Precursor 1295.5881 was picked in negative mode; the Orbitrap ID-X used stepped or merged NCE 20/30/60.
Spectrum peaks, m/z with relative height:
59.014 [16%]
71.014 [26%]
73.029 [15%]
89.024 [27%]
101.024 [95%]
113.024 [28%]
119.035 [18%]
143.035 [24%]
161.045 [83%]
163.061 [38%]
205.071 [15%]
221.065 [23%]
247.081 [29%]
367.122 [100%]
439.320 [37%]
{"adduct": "[M-H]-", "formula": "C60H96O30", "smiles": "CC1OC(OC2C(CO)OC(OCC3OC(OC(=O)C45CCC(C)(C)CC4C4=CCC6C7(C)CC(O)C(OC8OC(CO)C(O)C(O)C8O)C(C)(C(=O)O)C7CCC6(C)C4(C)CC5)C(OC4OC(CO)C(O)C(O)C4O)C(O)C3O)C(O)C2O)C(O)C(O)C1O"}
